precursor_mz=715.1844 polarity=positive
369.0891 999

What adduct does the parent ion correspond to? [2M+Na]+. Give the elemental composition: C17H18N2O4S. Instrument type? Bruker timsTOF Pro 2. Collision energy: 40 eV. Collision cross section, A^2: 257.4.
